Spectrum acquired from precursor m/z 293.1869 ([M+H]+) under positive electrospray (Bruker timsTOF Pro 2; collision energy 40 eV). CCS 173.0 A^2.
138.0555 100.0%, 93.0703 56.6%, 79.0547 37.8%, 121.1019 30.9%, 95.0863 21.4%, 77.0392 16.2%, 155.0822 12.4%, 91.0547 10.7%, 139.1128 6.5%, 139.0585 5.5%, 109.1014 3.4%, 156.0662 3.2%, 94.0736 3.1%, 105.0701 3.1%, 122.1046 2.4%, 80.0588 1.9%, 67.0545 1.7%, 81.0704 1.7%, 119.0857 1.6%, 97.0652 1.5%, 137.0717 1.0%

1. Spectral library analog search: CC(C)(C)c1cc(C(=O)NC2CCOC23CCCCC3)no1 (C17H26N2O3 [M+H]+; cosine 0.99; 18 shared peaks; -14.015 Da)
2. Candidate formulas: C16H24N2O3 (+3.2 ppm), C14H21FN6 (-5.3 ppm), C9H21FN8O2 (+8.5 ppm); 14 CHNOPSFCl formulas within 10 ppm
3. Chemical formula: C16H24N2O3
4. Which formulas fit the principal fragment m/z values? 138.0555 C7H8NO2+; 121.1019 C9H13+; 95.0863 C7H11+; 93.0703 C7H9+; 79.0547 C6H7+
5. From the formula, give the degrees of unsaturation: 6
6. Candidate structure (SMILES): CC(C)c1cc(C(=O)NC2CCOC23CCCCC3)no1
